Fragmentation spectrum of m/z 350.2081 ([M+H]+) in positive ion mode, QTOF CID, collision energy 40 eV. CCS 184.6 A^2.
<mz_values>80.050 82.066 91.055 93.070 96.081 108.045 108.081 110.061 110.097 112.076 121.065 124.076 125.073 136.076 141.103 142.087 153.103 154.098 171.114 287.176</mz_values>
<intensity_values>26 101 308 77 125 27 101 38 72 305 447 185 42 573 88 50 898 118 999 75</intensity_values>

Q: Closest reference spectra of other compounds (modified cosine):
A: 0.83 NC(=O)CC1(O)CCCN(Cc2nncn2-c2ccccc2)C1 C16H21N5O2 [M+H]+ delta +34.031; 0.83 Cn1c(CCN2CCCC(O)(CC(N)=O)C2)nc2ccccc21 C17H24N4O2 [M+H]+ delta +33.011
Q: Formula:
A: C18H27N3O4
Q: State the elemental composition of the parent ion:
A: C18H28N3O4+
Q: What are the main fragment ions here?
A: 171.114 C8H15N2O2+, 153.103 C8H13N2O+, 136.076 C8H10NO+
Q: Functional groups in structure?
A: amide, alcohol, methoxy, tertiary amine, benzene ring, piperidine
Q: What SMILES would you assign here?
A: C(C(=O)N(C)Cc1ccccc1OC)N1CCCC(O)(CC(N)=O)C1
